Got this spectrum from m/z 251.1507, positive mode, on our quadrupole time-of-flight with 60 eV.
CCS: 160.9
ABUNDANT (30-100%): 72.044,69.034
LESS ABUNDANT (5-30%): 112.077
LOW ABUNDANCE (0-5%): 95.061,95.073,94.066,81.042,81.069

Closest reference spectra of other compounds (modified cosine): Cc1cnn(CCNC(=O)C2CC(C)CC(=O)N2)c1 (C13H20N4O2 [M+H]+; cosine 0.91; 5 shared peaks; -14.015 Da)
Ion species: [M+H]+
Anyone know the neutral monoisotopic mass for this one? 250.1430
Proposed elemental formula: C12H18N4O2
Give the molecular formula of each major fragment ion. 112.077 C6H10NO+, 72.044 C3H6NO+, 69.034 C4H5O+
Please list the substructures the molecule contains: amide; lactam; pyrazole
Write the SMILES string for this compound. CC1CC(=O)NC(C(=O)NCCn2cccn2)C1
